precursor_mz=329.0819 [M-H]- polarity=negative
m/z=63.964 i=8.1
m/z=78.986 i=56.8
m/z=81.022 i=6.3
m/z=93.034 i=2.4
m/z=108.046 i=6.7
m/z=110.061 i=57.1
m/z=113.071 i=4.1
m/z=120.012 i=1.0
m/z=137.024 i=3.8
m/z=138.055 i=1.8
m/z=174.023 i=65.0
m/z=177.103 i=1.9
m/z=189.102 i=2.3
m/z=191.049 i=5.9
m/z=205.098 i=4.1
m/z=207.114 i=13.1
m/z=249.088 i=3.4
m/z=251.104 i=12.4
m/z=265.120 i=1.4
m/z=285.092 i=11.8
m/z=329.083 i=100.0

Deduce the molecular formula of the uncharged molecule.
C13H18N2O6S
Proposed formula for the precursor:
C13H17N2O6S-
Identify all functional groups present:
carboxylic acid; amide; sulfonamide; pyrrolidine; furan
Structure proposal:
Cc1oc(CNC(=O)C2CCCN2S(C)(=O)=O)cc1C(=O)O
Putative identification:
5-{[(1-methanesulfonylpyrrolidin-2-yl)formamido]methyl}-2-methylfuran-3-carboxylic acid
Instrument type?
Bruker timsTOF Pro 2
Collision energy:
20/40/60 eV combined
CCS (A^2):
175.3
